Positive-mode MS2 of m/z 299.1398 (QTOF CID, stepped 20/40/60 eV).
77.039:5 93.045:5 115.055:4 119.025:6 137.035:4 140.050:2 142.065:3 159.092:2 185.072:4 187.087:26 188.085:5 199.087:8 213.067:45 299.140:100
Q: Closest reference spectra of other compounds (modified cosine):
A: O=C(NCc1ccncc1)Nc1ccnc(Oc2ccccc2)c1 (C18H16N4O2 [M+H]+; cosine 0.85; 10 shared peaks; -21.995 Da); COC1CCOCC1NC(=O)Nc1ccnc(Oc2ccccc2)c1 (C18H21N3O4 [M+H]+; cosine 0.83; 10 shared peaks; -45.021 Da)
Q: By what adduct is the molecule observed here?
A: [M+H]+
Q: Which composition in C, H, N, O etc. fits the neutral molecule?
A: C17H18N2O3
Q: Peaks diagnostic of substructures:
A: 77.039 = phenyl
Q: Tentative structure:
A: O=C(Nc1ccc(Oc2ccccc2)nc1)C1CCCOC1
